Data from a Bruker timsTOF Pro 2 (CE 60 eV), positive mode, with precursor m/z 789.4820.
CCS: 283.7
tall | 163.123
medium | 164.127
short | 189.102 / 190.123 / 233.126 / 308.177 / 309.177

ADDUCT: [2M+H]+
FORMULA: C23H30N4O2
SMILES: O=C(NCc1ccc(CN2CCOCC2)cc1)N1CCN(c2ccccc2)CC1
NAME: N-({4-[(morpholin-4-yl)methyl]phenyl}methyl)-4-phenylpiperazine-1-carboxamide
